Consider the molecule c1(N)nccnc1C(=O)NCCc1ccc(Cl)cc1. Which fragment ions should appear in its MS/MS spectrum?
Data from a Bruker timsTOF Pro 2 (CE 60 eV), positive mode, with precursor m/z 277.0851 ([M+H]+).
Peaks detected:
(67.0298, 9);(77.0394, 78) C6H5+;(79.0297, 2) C4H3N2+;(94.0404, 100) C4H4N3+;(95.0481, 12);(96.0564, 3) C4H6N3+;(102.0475, 12) C8H6+;(103.0548, 90) C8H7+;(139.0314, 9) C8H8Cl+
